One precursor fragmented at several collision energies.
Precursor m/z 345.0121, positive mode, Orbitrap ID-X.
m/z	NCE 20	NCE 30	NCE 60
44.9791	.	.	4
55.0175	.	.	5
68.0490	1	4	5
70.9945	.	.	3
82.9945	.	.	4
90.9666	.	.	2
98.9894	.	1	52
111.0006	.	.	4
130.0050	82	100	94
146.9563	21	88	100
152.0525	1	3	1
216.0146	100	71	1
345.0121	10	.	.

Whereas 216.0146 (C8H10NO2S2+) is the most intense fragment under gentle conditions, 146.9563 (C4H3O2S2+) prevails under harsh ones.
{"adduct": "[M+H]+", "fragments": "216.0146 C8H10NO2S2+, 146.9563 C4H3O2S2+, 130.0050 C5H5ClNO+", "formula": "C13H13ClN2O3S2", "smiles": "N1(S(=O)(=O)c2cccs2)CCC(Oc2ccncc2Cl)C1"}
